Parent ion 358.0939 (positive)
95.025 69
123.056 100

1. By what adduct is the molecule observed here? [M+H]+
2. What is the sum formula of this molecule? C16H15ClF3N3O
3. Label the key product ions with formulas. 123.056 C6H7N2O+; 95.025 C4H3N2O+
4. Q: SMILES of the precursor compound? n1cc(C(=O)NC2(c3cc(C(F)(F)F)ccc3Cl)CC2)cn1CC
5. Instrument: Bruker timsTOF Pro 2
6. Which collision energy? 40 eV
7. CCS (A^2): 180.5
